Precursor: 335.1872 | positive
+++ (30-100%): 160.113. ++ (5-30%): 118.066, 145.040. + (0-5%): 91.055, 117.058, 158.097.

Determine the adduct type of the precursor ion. [M+H]+. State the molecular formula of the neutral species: C20H22N4O. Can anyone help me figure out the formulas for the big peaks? 160.113 C11H14N+; 158.097 C11H12N+; 145.040 C8H5N2O+; 118.066 C8H8N+; 91.055 C7H7+. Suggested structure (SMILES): CN(Cc1ccccc1N1CCCC1)C(=O)c1cn2ccccc2n1. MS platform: Bruker timsTOF Pro 2. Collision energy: 40 eV. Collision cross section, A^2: 180.3.
